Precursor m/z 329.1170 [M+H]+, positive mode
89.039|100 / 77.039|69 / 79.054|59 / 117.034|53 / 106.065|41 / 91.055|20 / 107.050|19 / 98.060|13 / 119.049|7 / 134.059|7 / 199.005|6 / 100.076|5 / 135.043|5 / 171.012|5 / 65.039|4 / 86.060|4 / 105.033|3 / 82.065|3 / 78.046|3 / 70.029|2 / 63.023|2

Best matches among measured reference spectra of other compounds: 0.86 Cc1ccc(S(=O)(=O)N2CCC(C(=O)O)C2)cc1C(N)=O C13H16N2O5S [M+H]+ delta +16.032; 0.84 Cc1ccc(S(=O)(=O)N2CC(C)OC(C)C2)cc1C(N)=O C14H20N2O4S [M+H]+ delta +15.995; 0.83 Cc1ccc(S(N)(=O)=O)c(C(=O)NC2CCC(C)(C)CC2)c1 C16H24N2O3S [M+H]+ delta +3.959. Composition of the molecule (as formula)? C14H20N2O5S. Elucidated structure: COCC1CN(S(=O)(=O)c2ccc(C)c(C(N)=O)c2)CCO1. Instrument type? Bruker timsTOF Pro 2. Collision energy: 60 eV. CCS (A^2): 169.0.
